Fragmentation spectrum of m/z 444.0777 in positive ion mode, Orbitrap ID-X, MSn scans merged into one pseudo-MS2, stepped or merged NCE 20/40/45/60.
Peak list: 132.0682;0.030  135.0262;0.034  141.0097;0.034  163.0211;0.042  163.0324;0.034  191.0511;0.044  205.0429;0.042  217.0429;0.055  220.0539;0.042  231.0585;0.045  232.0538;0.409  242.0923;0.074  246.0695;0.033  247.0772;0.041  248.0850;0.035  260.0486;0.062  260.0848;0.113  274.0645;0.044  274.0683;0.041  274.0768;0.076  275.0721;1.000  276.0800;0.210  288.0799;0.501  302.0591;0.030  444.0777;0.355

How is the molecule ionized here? [M+H]+
Computed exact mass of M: 443.0707
Give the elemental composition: C21H18ClN3O4S
Top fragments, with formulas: 288.0799 C14H14N3O2S+, 276.0800 C13H14N3O2S+, 260.0848 C13H14N3OS+, 260.0486 C12H10N3O2S+, 232.0538 C11H10N3OS+, 231.0585 C12H11N2OS+, 217.0429 C11H9N2OS+, 191.0511 C9H9N3S+
Output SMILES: Cc1sc(NC(=O)COc2ccc(Cl)cc2)nc1-c1ccc2c(c1)NC(=O)C(C)O2
